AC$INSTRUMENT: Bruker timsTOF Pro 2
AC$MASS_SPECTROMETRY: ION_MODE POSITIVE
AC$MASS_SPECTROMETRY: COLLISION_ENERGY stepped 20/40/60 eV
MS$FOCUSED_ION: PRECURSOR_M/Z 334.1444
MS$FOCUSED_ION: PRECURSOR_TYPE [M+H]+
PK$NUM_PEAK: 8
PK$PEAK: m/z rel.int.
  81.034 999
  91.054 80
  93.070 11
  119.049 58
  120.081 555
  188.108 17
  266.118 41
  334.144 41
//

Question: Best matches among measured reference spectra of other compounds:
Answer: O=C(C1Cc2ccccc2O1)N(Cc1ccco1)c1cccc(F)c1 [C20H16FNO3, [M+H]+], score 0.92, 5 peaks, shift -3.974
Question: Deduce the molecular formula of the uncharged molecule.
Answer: C21H19NO3
Question: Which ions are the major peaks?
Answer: 266.118 C17H16NO2+, 120.081 C8H10N+, 119.049 C8H7O+, 91.054 C7H7+, 81.034 C5H5O+
Question: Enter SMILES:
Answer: Cc1ccc(N(Cc2ccco2)C(=O)C2Cc3ccccc3O2)cc1
Question: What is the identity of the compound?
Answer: N-[(furan-2-yl)methyl]-N-(4-methylphenyl)-2,3-dihydro-1-benzofuran-2-carboxamide
